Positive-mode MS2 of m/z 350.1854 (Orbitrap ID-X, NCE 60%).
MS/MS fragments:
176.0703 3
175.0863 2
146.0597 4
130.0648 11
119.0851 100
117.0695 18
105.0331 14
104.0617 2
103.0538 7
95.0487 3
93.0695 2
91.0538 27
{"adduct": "[M+H]+", "neutral_mass": "349.1790", "precursor_ion": "C21H24N3O2+", "fragments": "119.0851 C9H11+, 117.0695 C9H9+, 91.0538 C7H7+", "diagnostic_ions": "91.0538 = benzyl/tropylium", "formula": "C21H23N3O2", "rdbe": "12", "groups": "urea; benzene ring", "smiles": "C(C)(c1ccc(C)cc1)N(C)C(=O)NCc1cc(-c2ccccc2)on1"}
